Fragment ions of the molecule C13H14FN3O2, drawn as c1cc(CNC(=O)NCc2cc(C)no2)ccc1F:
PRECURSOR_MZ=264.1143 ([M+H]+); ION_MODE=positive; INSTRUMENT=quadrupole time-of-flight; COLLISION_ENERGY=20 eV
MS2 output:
72.0447:255[C3H6NO+] 96.0450:198 106.0656:24[C7H8N+] 109.0456:999[C7H6F+] 113.0718:123[C5H9N2O+] 139.0509:333[C6H7N2O2+] 264.1150:177[C13H15FN3O2+]
